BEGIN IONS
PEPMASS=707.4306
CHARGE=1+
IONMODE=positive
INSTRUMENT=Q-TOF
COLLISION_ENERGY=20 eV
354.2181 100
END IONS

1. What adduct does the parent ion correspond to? [2M+H]+
2. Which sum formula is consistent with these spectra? C21H27N3O2
3. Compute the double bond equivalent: 10
